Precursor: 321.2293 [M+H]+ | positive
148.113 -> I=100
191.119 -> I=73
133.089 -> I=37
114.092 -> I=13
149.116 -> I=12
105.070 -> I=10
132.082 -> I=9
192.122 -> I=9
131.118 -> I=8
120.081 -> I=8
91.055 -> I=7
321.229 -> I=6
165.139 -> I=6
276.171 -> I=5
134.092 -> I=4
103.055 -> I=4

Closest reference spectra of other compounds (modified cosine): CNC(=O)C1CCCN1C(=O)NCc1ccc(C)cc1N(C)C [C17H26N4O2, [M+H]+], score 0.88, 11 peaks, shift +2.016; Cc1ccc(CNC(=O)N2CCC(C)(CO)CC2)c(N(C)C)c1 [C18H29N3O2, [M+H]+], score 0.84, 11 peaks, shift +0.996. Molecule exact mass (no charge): 320.2212. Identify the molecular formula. C17H28N4O2. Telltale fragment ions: 91.055 = benzyl/tropylium. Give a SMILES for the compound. CC(C)C(=O)NCCNC(=O)NC(CN(C)C)c1ccccc1. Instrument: Bruker timsTOF Pro 2. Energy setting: stepped 20/40/60 eV. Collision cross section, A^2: 179.2.
